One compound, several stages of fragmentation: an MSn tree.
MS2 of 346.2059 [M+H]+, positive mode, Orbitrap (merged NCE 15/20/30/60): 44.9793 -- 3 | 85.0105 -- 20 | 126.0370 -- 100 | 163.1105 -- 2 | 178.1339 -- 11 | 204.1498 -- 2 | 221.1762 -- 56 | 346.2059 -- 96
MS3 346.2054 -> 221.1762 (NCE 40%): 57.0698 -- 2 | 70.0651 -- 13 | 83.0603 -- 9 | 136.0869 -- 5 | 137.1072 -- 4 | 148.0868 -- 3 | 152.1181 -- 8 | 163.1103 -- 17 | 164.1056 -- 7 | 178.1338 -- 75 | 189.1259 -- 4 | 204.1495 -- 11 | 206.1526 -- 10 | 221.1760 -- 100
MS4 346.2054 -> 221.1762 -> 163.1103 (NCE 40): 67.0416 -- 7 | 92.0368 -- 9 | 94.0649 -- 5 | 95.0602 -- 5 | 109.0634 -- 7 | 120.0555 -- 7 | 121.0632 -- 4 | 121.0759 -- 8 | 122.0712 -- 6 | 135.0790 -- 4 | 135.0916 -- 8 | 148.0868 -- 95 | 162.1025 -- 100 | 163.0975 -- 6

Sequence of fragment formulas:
C18H28N5S+ -(C6H7NS)-> C12H21N4+ -(C3H8N)-> C9H13N3+
What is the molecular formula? C18H27N5S. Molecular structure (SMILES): CC(C)(C)c1ccc(N2CCN(Cc3sc(C)nc3C)CC2)nn1.
